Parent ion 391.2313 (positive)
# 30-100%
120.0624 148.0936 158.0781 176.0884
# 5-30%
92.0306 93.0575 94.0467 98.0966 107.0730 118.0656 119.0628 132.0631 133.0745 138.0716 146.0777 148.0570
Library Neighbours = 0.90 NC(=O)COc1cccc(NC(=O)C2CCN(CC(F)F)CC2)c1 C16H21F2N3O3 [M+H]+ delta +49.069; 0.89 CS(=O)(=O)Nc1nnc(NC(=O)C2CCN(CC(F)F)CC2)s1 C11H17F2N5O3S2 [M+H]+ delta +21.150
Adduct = [M+H]+
Candidate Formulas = C21H28F2N4O (+2.3 ppm), C13H30N10O2S (-8.6 ppm), C21H33F3OS (+9.2 ppm); 55 CHNOPSFCl formulas within 10 ppm
Formula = C21H28F2N4O
Fragments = 176.0884 C8H12F2NO+; 158.0781 C8H10F2N+; 148.0936 C7H12F2N+; 138.0716 C8H9FN+; 120.0624 C5H8F2N+; 118.0656 C8H8N+; 94.0467 C3H6F2N+; 92.0306 C3H4F2N+
Rdbe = 9
Smiles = O=C(C1CCN(CC(F)F)CC1)N1CCCC(Cn2cnc3ccccc32)C1
Instrument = Bruker timsTOF Pro 2
Collision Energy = 60 eV
Ccs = 196.1
